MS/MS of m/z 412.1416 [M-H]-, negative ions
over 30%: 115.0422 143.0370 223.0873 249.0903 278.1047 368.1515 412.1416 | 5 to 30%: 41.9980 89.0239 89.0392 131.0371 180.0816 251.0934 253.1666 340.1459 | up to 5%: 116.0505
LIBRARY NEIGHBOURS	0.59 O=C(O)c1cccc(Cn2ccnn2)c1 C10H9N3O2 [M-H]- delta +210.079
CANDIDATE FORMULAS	C23H19N5O3 (+0.2 ppm), C9H21F5N9O2P (+3.1 ppm), C20H25F2NO4S (+4.0 ppm), C18H27F4NOS2 (+4.5 ppm), C19H27NO7S (-4.7 ppm); 71 CHNOPSFCl formulas within 5 ppm
FORMULA	C23H19N5O3
FRAGMENTS	368.1515 C22H18N5O-, 278.1047 C15H12N5O-, 115.0422 C8H5N-, 89.0392 C7H5-, 41.9980 CNO-
DIAGNOSTIC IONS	41.9980 = cyanate
SMILES	O=C(O)c1ccc(Cn2cc(-c3ccc(C(=O)NCc4cccnc4)cc3)nn2)cc1
INSTRUMENT	Orbitrap ID-X
COLLISION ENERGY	stepped or merged NCE 20/30/60
